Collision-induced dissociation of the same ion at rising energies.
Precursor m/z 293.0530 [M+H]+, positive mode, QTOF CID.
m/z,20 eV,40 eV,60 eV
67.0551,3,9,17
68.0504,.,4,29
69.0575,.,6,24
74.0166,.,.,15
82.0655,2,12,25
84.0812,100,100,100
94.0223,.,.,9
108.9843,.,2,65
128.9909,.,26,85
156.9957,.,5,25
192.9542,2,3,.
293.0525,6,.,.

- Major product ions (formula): 128.9909 C6H3ClF+; 108.9843 C6H2Cl+; 84.0812 C5H10N+; 82.0655 C5H8N+; 69.0575 C4H7N+; 68.0504 C4H6N+; 67.0551 C5H7+
- Formula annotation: C11H14ClFN2O2S
- In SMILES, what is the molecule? NCC(NS(=O)(=O)c1cc(F)ccc1Cl)C1CC1
- Name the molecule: N-(2-amino-1-cyclopropylethyl)-2-chloro-5-fluorobenzene-1-sulfonamide
